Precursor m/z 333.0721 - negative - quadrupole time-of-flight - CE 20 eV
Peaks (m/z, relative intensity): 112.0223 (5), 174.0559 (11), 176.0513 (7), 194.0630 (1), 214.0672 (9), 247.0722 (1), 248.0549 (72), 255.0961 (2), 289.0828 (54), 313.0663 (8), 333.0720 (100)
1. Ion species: [M-H]-
2. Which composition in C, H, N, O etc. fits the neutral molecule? C16H15FN2O3S
3. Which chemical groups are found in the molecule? carboxylic acid, amide, benzene ring, thiazole, aryl fluoride
4. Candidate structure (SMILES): Cc1nc(CC(=O)N2CCc3c(F)ccc(C(=O)O)c3C2)cs1
